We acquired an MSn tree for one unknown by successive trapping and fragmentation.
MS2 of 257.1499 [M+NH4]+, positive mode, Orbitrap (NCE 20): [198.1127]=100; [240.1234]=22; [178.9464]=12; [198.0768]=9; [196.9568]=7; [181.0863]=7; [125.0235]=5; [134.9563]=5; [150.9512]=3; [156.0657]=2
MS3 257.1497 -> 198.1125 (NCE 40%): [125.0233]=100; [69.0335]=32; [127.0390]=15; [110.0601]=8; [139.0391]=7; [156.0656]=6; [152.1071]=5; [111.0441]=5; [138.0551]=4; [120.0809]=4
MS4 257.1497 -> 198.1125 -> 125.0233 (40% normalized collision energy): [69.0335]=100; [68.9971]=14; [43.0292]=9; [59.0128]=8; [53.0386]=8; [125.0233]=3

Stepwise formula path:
C12H21N2O4+ -(C2H5NO)-> C10H16NO3+ -(C4H11N)-> C6H5O3+
Molecular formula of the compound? C12H17NO4. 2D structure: COc1cc(C(NC(C)=O)C(C)C)oc(=O)c1. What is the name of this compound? Campyrone C. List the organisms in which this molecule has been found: Aspergillus niger.
